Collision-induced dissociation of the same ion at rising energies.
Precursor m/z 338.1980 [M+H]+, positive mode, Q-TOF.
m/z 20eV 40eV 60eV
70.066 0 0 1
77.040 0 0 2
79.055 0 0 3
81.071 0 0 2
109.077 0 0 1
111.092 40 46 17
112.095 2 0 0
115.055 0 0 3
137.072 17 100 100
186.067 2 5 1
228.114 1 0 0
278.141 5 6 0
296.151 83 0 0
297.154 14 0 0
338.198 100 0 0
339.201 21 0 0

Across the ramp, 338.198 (C19H24N5O+) is the base peak at the low end and 137.072 (C7H9N2O+) at the high end.
1. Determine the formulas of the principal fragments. 296.151 C16H18N5O+, 137.072 C7H9N2O+, 111.092 C6H11N2+
2. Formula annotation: C19H23N5O
3. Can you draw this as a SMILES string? Cc1nn(C)c(C)c1C(=O)Nc1cc(-c2ccccc2)nn1C(C)C
